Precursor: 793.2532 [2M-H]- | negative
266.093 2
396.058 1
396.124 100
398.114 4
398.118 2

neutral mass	397.1306
formula	C20H20ClN5O2
instrument	Bruker timsTOF Pro 2
collision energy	40 eV
ccs	283.9
